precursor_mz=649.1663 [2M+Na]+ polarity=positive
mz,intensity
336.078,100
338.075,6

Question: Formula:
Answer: C15H17ClFNO3
Question: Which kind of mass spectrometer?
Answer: Bruker timsTOF Pro 2
Question: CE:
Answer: 20 eV
Question: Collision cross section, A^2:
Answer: 237.0
